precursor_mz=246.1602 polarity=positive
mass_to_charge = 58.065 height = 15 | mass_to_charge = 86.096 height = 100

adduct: [M+H]+
formula: C14H19N3O
class: Organoheterocyclic compounds > Azoles > Oxadiazoles
groups: tertiary amine, benzene ring
name: Oxolamine
smiles: CCN(CC)CCc1nc(-c2ccccc2)no1
instrument: Orbitrap ID-X
collision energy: NCE 60%
